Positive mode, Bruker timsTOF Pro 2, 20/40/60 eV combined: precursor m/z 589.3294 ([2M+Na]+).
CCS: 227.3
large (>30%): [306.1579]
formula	C17H21N3O
precursor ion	C34H42N6NaO2+
fragments	306.1579 C17H21N3NaO+
